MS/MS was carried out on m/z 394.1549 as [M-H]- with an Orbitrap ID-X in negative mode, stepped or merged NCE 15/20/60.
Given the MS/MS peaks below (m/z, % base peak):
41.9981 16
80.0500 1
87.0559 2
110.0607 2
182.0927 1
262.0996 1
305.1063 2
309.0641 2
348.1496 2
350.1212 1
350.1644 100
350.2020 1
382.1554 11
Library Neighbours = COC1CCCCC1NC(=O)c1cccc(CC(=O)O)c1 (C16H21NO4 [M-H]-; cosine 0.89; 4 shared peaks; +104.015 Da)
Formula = C19H26ClN3O4
Fragments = 382.1554 C18H25ClN3O4-, 350.1644 C18H25ClN3O2-, 41.9981 CNO-
Smiles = CCC(NC(=O)C1CCN(C(=O)N(C)C)CC1)(C(=O)O)c1ccc(Cl)cc1
